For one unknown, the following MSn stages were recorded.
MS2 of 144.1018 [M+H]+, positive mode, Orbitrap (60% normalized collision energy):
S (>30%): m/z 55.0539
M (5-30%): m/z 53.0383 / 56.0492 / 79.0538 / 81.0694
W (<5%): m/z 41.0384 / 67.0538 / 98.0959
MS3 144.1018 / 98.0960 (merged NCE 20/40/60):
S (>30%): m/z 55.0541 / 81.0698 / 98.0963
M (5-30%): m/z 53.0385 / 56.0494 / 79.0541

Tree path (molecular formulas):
C7H14NO2+, minus CH2O2 gives C6H12N+
FORMULA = C7H13NO2
SMILES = NC(CC1CCC1)C(=O)O
